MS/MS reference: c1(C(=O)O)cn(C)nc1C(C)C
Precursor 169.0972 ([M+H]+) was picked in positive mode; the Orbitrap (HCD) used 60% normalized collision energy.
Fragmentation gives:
41.0384 <0.52> <C3H5+>; 42.0337 <0.50>; 43.0540 <0.32> <C3H7+>; 56.0492 <0.35>; 83.0600 <0.50> <C4H7N2+>; 109.0393 <1.00> <C5H5N2O+>; 109.0756 <0.29> <C6H9N2+>; 135.0548 <0.25> <C7H7N2O+>
